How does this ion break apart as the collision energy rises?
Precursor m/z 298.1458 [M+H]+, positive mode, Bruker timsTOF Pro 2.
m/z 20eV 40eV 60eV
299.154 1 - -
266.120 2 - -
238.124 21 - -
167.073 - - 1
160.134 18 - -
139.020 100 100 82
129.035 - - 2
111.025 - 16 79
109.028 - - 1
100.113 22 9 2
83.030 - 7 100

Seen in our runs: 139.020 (C7H4FO2+) tops the low-energy scan, 83.030 (C5H4F+) tops the high-energy scan.
fragments	238.124 C13H17FNO2+, 160.134 C8H18NO2+, 139.020 C7H4FO2+, 111.025 C6H4FO+, 100.113 C6H14N+, 83.030 C5H4F+
formula	C15H20FNO4
smiles	N(C(=O)c1ccc(O)c(F)c1)C(CC(C)CC)C(=O)OC
